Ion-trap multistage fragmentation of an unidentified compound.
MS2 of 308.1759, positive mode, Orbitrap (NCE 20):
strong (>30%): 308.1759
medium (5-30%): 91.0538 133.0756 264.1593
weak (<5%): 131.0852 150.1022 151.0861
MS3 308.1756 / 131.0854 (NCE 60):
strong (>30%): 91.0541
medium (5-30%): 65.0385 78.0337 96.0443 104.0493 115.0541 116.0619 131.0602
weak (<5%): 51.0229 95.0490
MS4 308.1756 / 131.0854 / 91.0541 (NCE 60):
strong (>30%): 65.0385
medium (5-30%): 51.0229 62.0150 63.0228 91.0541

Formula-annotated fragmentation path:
C19H22N3O+, minus C9H11N3O gives C10H11+, minus C3H4 gives C7H7+
adduct	[M+H]+
formula	C19H21N3O
smiles	O=C(NC1CN(c2ccccn2)C1)C1CCCc2ccccc21
